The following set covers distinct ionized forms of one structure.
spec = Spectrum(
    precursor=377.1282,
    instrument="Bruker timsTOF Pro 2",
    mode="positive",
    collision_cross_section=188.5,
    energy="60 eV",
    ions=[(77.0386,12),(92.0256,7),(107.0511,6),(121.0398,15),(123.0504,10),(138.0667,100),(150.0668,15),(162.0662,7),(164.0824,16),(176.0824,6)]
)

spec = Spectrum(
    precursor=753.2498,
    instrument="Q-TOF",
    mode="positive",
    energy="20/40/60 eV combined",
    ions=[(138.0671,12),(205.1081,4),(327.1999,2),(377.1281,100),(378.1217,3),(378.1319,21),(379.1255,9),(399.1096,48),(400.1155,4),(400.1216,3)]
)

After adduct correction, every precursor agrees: 376.1209 from 377.1282 as [M+H]+, 376.1213 from 753.2498 as [2M+H]+.
Formula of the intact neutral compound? C17H20N4O4S. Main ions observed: from the [2M+H]+ precursor, 377.1281 C17H21N4O4S+, 138.0671 C6H8N3O+. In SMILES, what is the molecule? COc1ccc(S(=O)(=O)N2CCN(c3cc(C(N)=O)ccn3)CC2)cc1.
